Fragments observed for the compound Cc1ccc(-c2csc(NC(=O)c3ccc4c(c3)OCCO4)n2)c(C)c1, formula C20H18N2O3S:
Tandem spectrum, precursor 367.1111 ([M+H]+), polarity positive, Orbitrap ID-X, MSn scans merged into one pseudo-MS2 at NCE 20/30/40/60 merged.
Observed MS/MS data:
up to 5%: 53.002,77.038,81.033,229.097. 5 to 30%: 50.015,51.023,55.018,79.018,79.054,95.049,153.054,163.050,367.110. over 30%: 107.013,163.039.
